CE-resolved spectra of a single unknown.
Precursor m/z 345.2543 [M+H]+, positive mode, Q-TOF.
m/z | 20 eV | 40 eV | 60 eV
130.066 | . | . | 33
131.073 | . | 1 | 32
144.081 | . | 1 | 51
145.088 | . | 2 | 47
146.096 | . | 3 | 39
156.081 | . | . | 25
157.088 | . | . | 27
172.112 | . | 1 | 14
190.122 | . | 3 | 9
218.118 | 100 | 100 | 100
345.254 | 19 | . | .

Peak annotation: 218.118 C13H16NO2+, 172.112 C12H14N+, 157.088 C11H11N+, 156.081 C11H10N+, 146.096 C10H12N+, 145.088 C10H11N+, 144.081 C10H10N+, 131.073 C9H9N+
What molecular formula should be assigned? C21H32N2O2
Structure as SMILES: CC(C)CCN(C(=O)c1ccc(N2CCC(C(C)O)C2)cc1)C1CC1
